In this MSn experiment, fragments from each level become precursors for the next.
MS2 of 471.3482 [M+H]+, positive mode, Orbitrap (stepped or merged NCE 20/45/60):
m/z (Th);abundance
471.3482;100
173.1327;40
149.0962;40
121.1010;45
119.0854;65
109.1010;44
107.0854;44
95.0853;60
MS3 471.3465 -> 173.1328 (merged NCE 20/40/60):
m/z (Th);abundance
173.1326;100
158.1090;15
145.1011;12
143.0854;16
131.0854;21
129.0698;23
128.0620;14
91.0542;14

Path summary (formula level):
C30H47O4+ -(C17H30O4)-> C13H17+
Q: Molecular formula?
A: C30H46O4
Q: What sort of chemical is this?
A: Triterpenoids
Q: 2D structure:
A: CC1CCC2(C)CCC3(C)C(=CC(=O)C4C5(C)CCC(O)C(C)(C(=O)O)C5CCC43C)C2C1C
Q: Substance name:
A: 11-Keto-beta-boswellic acid
